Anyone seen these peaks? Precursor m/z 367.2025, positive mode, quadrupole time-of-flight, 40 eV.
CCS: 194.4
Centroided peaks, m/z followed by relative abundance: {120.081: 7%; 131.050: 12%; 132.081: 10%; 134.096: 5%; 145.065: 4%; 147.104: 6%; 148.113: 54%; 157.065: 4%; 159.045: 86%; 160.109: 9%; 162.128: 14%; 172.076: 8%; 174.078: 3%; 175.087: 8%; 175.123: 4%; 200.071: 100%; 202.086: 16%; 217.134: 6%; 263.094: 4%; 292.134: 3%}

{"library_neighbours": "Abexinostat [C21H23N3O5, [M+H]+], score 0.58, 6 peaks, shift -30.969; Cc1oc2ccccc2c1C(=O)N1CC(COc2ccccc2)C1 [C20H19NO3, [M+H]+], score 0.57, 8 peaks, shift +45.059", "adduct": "[M+H]+", "formula": "C22H26N2O3", "fragments": "202.086 C12H12NO2+, 200.071 C12H10NO2+, 175.087 C10H11N2O+, 162.128 C11H16N+, 159.045 C10H7O2+, 148.113 C10H14N+, 132.081 C9H10N+, 131.050 C9H7O+", "rdbe": "11", "groups": "amide, methoxy, aniline nitrogen, benzene ring, furan", "smiles": "CCN(CCNC(=O)c1oc2ccccc2c1COC)c1cccc(C)c1", "name": "N-{2-[ethyl(3-methylphenyl)amino]ethyl}-3-(methoxymethyl)-1-benzofuran-2-carboxamide"}
